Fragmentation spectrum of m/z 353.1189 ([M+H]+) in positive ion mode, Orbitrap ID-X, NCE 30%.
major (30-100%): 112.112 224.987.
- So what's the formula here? C18H22Cl2N2O
- Give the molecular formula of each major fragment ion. 224.987 C11H7Cl2O+; 112.112 C7H14N+
- Unsaturation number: 8
- Canonical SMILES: CCN1CCCC1CNCc1ccc(-c2cc(Cl)ccc2Cl)o1
